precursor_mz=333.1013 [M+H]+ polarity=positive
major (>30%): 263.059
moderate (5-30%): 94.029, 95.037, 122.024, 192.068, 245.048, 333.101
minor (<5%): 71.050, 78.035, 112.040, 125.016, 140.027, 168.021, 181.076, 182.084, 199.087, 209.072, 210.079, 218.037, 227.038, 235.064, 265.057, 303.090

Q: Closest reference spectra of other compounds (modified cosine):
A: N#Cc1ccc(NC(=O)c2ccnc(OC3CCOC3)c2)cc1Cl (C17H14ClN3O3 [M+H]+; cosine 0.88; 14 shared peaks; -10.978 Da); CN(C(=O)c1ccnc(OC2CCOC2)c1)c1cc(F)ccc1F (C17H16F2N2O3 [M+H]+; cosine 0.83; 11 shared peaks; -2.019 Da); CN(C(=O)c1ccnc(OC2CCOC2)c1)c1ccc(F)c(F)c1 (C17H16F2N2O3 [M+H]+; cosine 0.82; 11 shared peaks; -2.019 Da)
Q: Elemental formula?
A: C17H17ClN2O3
Q: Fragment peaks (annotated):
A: 263.059 C13H12ClN2O2+, 245.048 C13H10ClN2O+, 227.038 C13H8ClN2+, 192.068 C13H8N2+, 122.024 C6H4NO2+, 94.029 C5H4NO+, 78.035 C5H4N+, 71.050 C4H7O+
Q: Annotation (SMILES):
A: Cc1ccc(Cl)cc1NC(=O)c1ccnc(OC2CCOC2)c1
Q: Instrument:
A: Bruker timsTOF Pro 2
Q: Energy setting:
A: stepped 20/40/60 eV
Q: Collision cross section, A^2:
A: 180.3
